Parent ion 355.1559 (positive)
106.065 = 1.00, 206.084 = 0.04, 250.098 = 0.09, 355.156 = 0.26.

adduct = [M+H]+
neutral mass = 354.1481
formula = C22H18N4O
fragments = 250.098 C15H12N3O+; 206.084 C14H10N2+; 106.065 C7H8N+
rdbe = 16
smiles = O=C(NCCc1ccncc1)c1cc(-c2ccncc2)nc2ccccc12
instrument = Orbitrap ID-X
collision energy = stepped or merged NCE 20/30/60
